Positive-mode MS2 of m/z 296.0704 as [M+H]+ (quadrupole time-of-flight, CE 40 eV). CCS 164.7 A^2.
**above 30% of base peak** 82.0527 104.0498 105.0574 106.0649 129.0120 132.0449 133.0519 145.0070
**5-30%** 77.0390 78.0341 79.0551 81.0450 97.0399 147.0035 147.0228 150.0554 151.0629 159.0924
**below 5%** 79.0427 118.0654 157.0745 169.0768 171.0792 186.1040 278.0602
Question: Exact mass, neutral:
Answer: 295.0627
Question: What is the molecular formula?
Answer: C12H13N3O4S
Question: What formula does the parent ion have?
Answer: C12H14N3O4S+
Question: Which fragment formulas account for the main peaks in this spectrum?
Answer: 145.0070 C4H5N2O2S+, 105.0574 C7H7N+, 104.0498 C7H6N+
Question: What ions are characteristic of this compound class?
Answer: 77.0390 = phenyl
Question: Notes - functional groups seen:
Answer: carboxylic acid; aniline nitrogen; sulfonamide; benzene ring; pyrazole
Question: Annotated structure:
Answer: Cc1ccc(NS(=O)(=O)c2cnn(C)c2)cc1C(=O)O
